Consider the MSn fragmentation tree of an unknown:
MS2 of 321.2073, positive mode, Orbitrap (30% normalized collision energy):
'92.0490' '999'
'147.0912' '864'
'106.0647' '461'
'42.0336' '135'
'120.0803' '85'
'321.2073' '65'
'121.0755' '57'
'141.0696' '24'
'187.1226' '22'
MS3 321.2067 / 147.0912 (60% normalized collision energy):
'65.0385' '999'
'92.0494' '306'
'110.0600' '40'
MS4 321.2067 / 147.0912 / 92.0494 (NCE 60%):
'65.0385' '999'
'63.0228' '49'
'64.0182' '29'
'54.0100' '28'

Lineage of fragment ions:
C20H25N4+, minus C11H14N2 gives C9H11N2+, minus C3H5N gives C6H6N+
{"adduct": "[M+H]+", "formula": "C20H24N4", "smiles": "CC(C)(C)c1nc2ccccc2n1C1CN(Cc2cccnc2)C1"}
